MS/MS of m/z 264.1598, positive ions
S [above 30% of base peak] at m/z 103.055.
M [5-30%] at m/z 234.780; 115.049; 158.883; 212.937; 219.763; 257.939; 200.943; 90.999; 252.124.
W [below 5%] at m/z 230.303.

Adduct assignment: [M+H]+. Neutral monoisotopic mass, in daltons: 263.1521. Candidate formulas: C15H21NO3 (+1.4 ppm), C13H23F2NS (+2.3 ppm), C10H22ClN5O (+4.7 ppm), C13H18FN5 (-8.0 ppm); 8 CHNOPSFCl formulas within 10 ppm. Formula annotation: C15H21NO3. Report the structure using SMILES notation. CCC(CC)C(=O)NCCc1cccc(C(=O)O)c1. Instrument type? Bruker timsTOF Pro 2. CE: 40 eV. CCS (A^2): 230.1.
